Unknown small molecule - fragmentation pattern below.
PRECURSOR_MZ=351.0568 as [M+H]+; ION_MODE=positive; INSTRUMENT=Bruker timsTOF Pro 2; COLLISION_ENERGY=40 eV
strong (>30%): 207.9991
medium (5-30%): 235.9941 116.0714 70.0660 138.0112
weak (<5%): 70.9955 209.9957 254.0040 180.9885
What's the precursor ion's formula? C16H16ClN2O3S+
What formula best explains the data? C16H15ClN2O3S
What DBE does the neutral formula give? 10
Functional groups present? carboxylic acid, amide, benzene ring, pyrrolidine, thiazole, aryl chloride
Can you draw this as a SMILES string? O=C(O)C1CCCN1C(=O)Cc1csc(-c2ccccc2Cl)n1
Common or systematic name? (2R)-1-{2-[2-(2-chlorophenyl)-1,3-thiazol-4-yl]acetyl}pyrrolidine-2-carboxylic acid
